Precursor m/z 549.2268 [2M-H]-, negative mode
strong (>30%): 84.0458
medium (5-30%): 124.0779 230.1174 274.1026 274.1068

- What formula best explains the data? C15H17NO4
- SMILES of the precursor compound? CC(NC(=O)C1(C(=O)O)CC1)C1COc2ccccc21
- MS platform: Bruker timsTOF Pro 2
- CE: 60 eV
- CCS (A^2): 234.9
